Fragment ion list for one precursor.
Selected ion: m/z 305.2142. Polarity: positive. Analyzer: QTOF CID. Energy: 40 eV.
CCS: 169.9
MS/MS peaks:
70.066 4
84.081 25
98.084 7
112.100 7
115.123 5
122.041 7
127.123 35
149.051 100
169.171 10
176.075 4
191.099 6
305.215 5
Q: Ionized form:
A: [M+H]+
Q: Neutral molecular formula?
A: C17H25FN4
Q: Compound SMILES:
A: CCN1CCN(CC(C)CNc2ccc(F)cc2C#N)CC1
